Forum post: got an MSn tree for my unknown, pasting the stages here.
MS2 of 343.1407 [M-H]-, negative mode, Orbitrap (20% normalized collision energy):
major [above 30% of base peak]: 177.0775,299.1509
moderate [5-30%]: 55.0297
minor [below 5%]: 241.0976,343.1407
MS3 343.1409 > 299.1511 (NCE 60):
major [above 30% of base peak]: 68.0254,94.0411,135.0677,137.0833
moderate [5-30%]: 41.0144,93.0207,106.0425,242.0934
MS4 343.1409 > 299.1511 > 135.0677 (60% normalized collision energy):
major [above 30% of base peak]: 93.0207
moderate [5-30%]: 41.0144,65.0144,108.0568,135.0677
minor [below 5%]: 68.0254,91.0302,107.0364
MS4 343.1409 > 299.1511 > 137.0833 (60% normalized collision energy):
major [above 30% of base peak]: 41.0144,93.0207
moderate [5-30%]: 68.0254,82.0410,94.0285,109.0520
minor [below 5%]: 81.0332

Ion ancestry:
C17H19N4O4- -(CO2)-> C16H19N4O2- -(C10H12O2)-> C6H7N4-
C17H19N4O4- -(CO2)-> C16H19N4O2- -(C10H10O2)-> C6H9N4-
Provide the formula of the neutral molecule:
C17H20N4O4
Canonical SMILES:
COc1cc(C)c(C(=O)N2CCCC2c2nncn2C)cc1C(=O)O
